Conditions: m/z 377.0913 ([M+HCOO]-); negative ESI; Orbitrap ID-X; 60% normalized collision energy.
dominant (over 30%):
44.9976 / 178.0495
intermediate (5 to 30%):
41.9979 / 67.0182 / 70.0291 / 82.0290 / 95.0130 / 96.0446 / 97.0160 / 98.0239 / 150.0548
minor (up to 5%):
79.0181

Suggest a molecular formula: C17H17ClN2O3
What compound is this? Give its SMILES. Cc1ccc(N2CC(C(=O)NCc3ccco3)CC2=O)cc1Cl
